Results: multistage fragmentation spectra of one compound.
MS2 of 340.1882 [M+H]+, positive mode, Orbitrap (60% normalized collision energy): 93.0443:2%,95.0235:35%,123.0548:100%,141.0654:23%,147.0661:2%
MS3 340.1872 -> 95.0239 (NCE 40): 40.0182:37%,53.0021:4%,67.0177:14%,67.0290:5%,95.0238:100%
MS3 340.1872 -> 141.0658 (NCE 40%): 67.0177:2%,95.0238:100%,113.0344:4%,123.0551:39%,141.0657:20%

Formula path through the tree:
C17H22N7O+ -(C13H19N5)-> C4H3N2O+
- what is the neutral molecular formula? C17H21N7O
- Translate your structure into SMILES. CCn1ccc(C(=O)N2CCCN(c3nnc4ccccn34)CC2)n1
- Identity: (1-ethyl-1H-pyrazol-3-yl)(4-[1,2,4]triazolo[4,3-a]pyridin-3-yl-1,4-diazepan-1-yl)methanone
